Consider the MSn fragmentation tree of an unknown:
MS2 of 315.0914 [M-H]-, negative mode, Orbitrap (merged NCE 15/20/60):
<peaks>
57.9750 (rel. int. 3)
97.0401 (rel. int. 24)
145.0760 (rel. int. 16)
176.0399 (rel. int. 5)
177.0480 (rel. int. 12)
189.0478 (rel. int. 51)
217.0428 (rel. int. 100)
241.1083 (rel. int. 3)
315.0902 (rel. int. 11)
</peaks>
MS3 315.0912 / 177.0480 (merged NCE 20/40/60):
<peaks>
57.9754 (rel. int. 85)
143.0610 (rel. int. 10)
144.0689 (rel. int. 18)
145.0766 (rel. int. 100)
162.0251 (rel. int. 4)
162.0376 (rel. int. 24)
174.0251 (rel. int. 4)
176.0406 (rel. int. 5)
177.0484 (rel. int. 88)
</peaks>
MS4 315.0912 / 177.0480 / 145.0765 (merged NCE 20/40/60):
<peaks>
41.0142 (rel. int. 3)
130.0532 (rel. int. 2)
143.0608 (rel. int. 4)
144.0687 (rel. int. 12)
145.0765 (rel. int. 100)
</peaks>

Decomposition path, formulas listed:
C15H15N4O2S-, minus C6H6N2O2 gives C9H9N2S-, minus S gives C9H9N2-
Q: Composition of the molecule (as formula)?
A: C15H16N4O2S
Q: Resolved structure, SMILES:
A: Cc1cc(NC(=O)CSc2nc3cc(C)c(C)cc3[nH]2)no1
Q: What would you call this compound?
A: 2-[(5,6-dimethyl-1H-benzimidazol-2-yl)sulfanyl]-N-(5-methyl-1,2-oxazol-3-yl)acetamide
